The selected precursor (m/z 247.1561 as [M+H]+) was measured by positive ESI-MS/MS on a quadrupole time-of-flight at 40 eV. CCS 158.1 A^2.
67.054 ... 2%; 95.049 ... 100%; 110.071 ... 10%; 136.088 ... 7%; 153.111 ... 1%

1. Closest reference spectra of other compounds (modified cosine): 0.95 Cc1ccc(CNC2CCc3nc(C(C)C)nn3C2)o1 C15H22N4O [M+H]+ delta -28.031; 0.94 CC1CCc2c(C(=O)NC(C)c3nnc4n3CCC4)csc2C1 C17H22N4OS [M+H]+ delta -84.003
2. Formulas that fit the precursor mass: C13H18N4O (+3.1 ppm), C12H23ClN2O (-4.3 ppm), C13H26S2 (+5.0 ppm), C8H18F4N4 (+8.4 ppm), C12H22O5 (+8.5 ppm); 7 CHNOPSFCl formulas within 10 ppm
3. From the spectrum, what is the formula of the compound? C13H18N4O
4. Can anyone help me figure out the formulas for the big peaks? 136.088 C7H10N3+, 110.071 C5H8N3+, 95.049 C6H7O+
5. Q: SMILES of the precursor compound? c1(CNC2CCc3nc(C)nn3C2)ccc(C)o1
6. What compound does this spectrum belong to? 2-methyl-N-[(5-methylfuran-2-yl)methyl]-5H,6H,7H,8H-[1,2,4]triazolo[1,5-a]pyridin-6-amine
